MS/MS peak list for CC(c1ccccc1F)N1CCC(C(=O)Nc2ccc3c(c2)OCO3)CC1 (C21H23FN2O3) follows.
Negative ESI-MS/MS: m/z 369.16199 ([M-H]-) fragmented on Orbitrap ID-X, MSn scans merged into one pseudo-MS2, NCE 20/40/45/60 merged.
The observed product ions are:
41.99837 12 "CNO-", 44.99785 10 "CHO2-", 78.03489 39 "C5H4N-", 106.02989 38 "C6H4NO-", 107.03731 10 "C6H5NO-", 134.02471 89 "C7H4NO2-", 217.09946 11, 341.16888 9, 369.16156 100 "C21H22FN2O3-"
